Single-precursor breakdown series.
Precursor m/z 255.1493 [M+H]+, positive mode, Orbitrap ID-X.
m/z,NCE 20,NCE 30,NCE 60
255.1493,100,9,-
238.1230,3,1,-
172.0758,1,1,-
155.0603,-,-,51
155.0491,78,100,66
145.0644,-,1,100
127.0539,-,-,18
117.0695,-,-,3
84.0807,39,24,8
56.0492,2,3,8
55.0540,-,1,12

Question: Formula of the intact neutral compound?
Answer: C16H18N2O
Question: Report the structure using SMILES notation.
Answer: O=C(NC1CCNCC1)c1ccc2ccccc2c1
